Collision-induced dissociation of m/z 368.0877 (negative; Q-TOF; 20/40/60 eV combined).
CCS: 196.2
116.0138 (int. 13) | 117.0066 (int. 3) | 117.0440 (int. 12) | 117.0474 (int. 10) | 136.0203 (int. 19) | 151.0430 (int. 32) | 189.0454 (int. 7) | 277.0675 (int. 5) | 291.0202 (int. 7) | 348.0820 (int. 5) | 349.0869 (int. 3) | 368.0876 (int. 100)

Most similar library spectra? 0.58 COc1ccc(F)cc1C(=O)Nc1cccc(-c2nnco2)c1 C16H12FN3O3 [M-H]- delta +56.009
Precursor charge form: [M-H]-
Give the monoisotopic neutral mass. 369.0947
What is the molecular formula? C19H16FN3O2S
Note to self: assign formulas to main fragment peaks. 349.0869 C19H15N3O2S-, 348.0820 C19H14N3O2S-, 136.0203 C7H3FNO-, 116.0138 C7H2NO-
Detected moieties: amide; benzene ring; thiazole; aryl fluoride
Give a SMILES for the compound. CC(=O)Nc1ccc(F)c(C(=O)N(c2ccccc2)c2nc(C)cs2)c1
Identify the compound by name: 5-acetamido-2-fluoro-N-(4-methyl-1,3-thiazol-2-yl)-N-phenylbenzamide
